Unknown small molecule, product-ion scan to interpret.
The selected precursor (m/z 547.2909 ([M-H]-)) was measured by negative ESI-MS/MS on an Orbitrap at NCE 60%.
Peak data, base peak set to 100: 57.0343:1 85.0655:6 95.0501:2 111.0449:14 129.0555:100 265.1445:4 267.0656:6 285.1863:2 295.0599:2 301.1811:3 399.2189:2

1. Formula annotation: C30H44O9
2. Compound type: Prenol lipids
3. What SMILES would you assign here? C(C(=O)CC(C)C(=O)O)C(C)(O)C1CC(=O)C2(C)C3=C(C(=O)C(O)C12C)C1(C)CCC(O)C(C)(C)C1CC3O
4. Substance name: 20-Hydroxylganoderic acid G
